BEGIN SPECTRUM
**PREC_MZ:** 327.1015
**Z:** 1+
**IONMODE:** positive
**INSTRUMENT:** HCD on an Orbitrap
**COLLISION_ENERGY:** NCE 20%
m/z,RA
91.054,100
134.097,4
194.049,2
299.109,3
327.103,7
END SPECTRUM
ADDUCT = [M+H]+
FORMULA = C17H15ClN4O
FRAGMENTS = 134.097 C9H12N+; 91.054 C7H7+
GROUPS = lactam; nitrile; benzene ring; pyridine; piperazine; aryl chloride
SMILES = N#Cc1cnc(N2CCN(Cc3ccccc3)C(=O)C2)c(Cl)c1
NAME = 6-(4-Benzyl-3-oxopiperazin-1-yl)-5-chloropyridine-3-carbonitrile
